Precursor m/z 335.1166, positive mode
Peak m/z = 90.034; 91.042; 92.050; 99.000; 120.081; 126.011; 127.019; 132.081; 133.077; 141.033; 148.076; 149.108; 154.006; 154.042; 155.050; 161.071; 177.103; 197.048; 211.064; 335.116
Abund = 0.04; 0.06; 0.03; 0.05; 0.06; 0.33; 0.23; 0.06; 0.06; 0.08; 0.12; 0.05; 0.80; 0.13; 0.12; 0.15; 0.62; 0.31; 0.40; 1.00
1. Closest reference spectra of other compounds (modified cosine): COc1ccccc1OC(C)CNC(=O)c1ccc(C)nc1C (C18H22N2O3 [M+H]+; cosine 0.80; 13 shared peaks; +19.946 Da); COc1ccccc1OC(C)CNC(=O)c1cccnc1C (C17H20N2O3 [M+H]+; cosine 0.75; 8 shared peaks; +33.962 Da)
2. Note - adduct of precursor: [M+H]+
3. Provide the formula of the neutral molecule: C17H19ClN2O3
4. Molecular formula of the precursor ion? C17H20ClN2O3+
5. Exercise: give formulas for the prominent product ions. 211.064 C10H12ClN2O+, 197.048 C9H10ClN2O+, 177.103 C10H13N2O+, 161.071 C9H9N2O+, 154.006 C7H5ClNO+, 148.076 C9H10NO+, 126.011 C6H5ClN+, 91.042 C6H5N+
6. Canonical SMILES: COc1ccccc1OC(C)CNC(=O)c1c(Cl)ccnc1C
7. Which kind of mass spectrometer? Bruker timsTOF Pro 2
8. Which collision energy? stepped 20/40/60 eV
9. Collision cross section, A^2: 173.2
